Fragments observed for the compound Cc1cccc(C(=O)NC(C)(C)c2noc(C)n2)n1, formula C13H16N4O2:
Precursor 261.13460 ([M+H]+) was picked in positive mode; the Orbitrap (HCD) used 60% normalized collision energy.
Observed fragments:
43.01772 8 / 43.02895 11 / 65.03832 13 / 83.06007 2 / 92.04917 29 / 110.05973 100 / 119.06007 3 / 138.05473 5
